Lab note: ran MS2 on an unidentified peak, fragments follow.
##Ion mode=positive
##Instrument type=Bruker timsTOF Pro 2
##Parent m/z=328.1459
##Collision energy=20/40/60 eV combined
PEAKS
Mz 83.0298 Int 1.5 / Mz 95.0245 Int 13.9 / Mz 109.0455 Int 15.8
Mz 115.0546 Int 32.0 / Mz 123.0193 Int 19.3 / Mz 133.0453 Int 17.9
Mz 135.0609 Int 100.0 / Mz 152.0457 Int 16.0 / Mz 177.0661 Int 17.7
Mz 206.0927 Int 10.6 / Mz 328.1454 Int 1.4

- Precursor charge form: [M+H]+
- What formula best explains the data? C18H18FN3O2
- Translate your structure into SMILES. O=C(c1cnc(OCC2CC2)cn1)N1CCC1c1ccccc1F
